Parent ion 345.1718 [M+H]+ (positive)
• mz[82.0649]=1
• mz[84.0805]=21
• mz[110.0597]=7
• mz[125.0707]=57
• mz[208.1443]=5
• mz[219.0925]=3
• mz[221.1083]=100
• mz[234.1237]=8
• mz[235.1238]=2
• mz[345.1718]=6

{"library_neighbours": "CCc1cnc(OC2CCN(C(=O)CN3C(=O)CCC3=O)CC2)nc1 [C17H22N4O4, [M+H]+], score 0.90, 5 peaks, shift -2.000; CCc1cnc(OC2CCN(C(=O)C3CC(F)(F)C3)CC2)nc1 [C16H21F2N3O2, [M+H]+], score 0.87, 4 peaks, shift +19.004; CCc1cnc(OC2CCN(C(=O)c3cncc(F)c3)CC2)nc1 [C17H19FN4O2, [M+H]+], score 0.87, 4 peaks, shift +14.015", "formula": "C18H21FN4O2", "diagnostic_ions": "84.0805 = tetrahydropyridinium (piperidine type)", "smiles": "CCc1cnc(OC2CCN(C(=O)Nc3ccccc3F)CC2)nc1", "instrument": "Orbitrap ID-X", "collision_energy": "15% (normalized)"}
